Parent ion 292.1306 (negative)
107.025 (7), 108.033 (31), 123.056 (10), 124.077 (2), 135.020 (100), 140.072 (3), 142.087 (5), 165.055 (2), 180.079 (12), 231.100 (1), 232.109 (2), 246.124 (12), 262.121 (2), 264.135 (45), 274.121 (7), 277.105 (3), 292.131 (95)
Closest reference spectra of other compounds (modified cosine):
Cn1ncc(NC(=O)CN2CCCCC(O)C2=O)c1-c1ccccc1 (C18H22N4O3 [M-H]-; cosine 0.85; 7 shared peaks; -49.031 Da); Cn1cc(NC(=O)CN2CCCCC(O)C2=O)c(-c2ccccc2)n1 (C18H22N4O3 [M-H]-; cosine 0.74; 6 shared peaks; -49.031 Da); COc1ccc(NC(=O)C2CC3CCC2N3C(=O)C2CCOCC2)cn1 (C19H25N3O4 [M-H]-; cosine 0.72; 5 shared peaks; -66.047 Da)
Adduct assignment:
[M-H]-
Which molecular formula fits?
C14H19N3O4
Annotation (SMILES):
COc1ccc(NC(=O)CN2CCCCC(O)C2=O)cn1
Which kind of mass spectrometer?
Bruker timsTOF Pro 2
Collision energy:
stepped 20/40/60 eV
Collision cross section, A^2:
172.8
